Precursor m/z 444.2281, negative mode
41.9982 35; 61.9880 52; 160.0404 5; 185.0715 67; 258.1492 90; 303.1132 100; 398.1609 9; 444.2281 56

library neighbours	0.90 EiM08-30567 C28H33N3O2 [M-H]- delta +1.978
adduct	[M-H]-
formula	C27H31N3O3
precursor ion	C27H30N3O3-
fragments	303.1132 C19H15N2O2-; 258.1492 C16H20NO2-; 185.0715 C11H9N2O-
diagnostic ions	41.9982 = cyanate
rdbe	14
smiles	C(COC)N1C(=O)c2ccccc2C(C(=O)NCCc2c[nH]c3ccccc23)C12CCCC2
instrument	Orbitrap ID-X
collision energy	NCE 20
